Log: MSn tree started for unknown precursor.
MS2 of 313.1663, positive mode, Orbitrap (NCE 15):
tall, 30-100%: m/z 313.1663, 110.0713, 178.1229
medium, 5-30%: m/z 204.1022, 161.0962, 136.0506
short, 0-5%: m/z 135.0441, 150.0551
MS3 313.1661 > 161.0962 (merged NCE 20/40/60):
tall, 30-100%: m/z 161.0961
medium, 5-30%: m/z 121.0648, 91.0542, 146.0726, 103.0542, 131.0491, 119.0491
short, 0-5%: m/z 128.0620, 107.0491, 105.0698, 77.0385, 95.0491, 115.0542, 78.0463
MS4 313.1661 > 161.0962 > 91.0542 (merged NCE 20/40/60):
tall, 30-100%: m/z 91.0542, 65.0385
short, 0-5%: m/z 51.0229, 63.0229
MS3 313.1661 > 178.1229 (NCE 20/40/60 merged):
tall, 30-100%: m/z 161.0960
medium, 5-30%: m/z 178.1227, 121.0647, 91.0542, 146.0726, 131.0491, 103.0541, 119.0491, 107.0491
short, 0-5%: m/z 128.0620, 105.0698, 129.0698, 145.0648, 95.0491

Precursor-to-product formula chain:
C17H21N4O2+ -(C6H8N4O)-> C11H13O+ -(C4H6O)-> C7H7+
C17H21N4O2+ -(C6H5N3O)-> C11H16NO+
So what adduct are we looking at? [M+H]+. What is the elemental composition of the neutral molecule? C17H20N4O2. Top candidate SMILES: COc1ccc(C2CCCN2C(=O)Nc2ccnc(C)n2)cc1.
